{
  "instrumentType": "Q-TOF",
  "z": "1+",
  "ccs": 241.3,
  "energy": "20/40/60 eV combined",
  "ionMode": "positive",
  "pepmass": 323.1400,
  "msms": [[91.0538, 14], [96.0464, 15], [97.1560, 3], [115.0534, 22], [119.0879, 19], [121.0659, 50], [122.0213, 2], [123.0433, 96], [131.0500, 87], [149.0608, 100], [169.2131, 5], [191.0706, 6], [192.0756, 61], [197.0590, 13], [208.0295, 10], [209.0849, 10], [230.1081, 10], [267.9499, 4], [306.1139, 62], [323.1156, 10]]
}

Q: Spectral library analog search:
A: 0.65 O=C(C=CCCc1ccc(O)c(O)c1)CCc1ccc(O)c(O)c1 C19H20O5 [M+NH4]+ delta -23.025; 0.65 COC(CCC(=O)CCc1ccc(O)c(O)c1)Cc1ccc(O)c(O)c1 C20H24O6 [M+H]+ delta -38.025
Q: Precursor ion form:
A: [M+H]+
Q: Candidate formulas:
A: C16H19FN2O4 (-0.5 ppm), C19H18N2O3 (+3.0 ppm), C17H20F2N2S (+3.7 ppm), C15H22F3O2P (+5.5 ppm), C16H22N2O3S (-7.4 ppm); 48 CHNOPSFCl formulas within 10 ppm
Q: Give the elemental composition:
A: C16H19FN2O4
Q: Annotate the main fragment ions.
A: 306.1139 C16H17FNO4+; 209.0849 C11H12FNO2+; 123.0433 C7H7O2+; 115.0534 C9H7+; 91.0538 C7H7+
Q: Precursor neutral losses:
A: H3N (ammonia) to 306.1139
Q: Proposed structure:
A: NC(=O)C1CC(F)CN1C(=O)CCc1ccc2c(c1)OCCO2
